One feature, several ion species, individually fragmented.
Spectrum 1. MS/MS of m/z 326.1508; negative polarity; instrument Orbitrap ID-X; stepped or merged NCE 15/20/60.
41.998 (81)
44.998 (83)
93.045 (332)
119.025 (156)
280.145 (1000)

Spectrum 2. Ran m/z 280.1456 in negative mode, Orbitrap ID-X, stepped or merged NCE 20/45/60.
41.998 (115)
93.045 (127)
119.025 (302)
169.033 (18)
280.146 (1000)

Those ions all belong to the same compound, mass 281.1526 from 326.1508 as [M+HCOO]-, 281.1529 from 280.1456 as [M-H]-.
Empirical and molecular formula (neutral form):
C17H19N3O
Main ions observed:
from the [M-H]- precursor, 119.025 C6H3N2O-, 93.045 C5H5N2-, 41.998 CNO-
Molecular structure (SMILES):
O=C(Nc1ccncc1)N1CCC(Cc2ccccc2)C1
